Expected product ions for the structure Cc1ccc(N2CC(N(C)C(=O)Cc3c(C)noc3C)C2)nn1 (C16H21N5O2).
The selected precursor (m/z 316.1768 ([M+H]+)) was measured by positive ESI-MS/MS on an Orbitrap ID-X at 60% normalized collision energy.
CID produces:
MEDIUM: 44.049 [C2H6N+] 68.049 [C4H6N+] 121.076 [C7H9N2+] 122.071 [C6H8N3+] 160.086 [C9H10N3+] 217.108 [C11H13N4O+]
TALL: 148.087 [C8H10N3+]
